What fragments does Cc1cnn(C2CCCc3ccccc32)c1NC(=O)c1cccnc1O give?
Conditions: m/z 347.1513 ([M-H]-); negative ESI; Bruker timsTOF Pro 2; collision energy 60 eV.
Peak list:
Major [over 30%]: 96.057 [C4H6N3-] / 94.030 [C5H4NO-] / 122.036 [C5H4N3O-]
Moderate [5 to 30%]: 119.025 [C6H3N2O-] / 137.035 [C6H5N2O2-] / 160.052 / 215.059 [C10H7N4O2-] / 92.013 [C5H2NO-]
Collision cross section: 184.8
